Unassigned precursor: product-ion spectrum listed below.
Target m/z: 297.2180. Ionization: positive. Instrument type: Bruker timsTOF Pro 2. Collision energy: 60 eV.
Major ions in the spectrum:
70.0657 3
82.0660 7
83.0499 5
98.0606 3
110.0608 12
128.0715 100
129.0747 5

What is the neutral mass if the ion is [M+H]+? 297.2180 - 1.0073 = 296.2107 Da.
At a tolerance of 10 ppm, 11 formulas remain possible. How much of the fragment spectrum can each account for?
C16H28N2O3 +2.5 ppm, 97%
C14H25FN6 -5.9 ppm, 9%
C9H25FN8O2 +7.7 ppm, 11%
Since C16H28N2O3 explains more fragment intensity than any rival, it was chosen (+2.5 ppm, RDBE 4).
Fragment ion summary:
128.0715 C6H10NO2+, loss of C10H19NO
110.0608 C6H8NO+, loss of C10H21NO2
83.0499 C5H7O+, loss of C11H22N2O2
82.0660 C5H8N+, loss of C11H21NO3
Bond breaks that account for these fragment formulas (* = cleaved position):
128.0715 *CN1CCC(C(=O)O)C1
82.0660 *CN1CCC(*)C1
Conclusion: 1-{[cyclohexyl(propan-2-yl)carbamoyl]methyl}pyrrolidine-3-carboxylic acid, C16H28N2O3, CC(C)N(C(=O)CN1CCC(C(=O)O)C1)C1CCCCC1.
The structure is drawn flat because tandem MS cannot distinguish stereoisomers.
